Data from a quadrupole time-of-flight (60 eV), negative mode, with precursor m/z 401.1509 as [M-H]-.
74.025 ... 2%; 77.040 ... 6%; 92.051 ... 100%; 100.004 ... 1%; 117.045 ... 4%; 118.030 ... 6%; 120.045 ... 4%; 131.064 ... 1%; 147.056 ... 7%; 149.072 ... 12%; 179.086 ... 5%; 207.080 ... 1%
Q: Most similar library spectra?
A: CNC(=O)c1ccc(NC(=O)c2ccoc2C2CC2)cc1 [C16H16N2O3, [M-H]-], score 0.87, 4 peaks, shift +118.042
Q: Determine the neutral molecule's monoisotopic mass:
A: 402.1580
Q: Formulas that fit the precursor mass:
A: C24H22N2O4 (+0.5 ppm), C15H32FN2O3PS2 (+1.4 ppm), C12H28FN6O4PS (-8.1 ppm), C21H23F5O2 (-9.1 ppm), C14H32ClN4O3PS (-9.8 ppm); 137 CHNOPSFCl formulas within 10 ppm
Q: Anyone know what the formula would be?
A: C24H22N2O4
Q: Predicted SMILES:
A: c1ccc(C(=O)Nc2ccc(C(=O)NCC(=O)O)cc2)c(CCc2ccccc2)c1
